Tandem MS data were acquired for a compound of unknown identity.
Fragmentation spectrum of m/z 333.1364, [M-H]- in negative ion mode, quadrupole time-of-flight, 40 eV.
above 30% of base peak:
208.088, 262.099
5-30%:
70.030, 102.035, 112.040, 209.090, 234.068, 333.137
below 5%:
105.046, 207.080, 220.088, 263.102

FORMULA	C19H18N4O2
SMILES	O=C1CCC(C(=O)Nc2ccc(-n3ncc4ccccc43)cc2)CN1
NAME	N-[4-(1H-indazol-1-yl)phenyl]-6-oxopiperidine-3-carboxamide
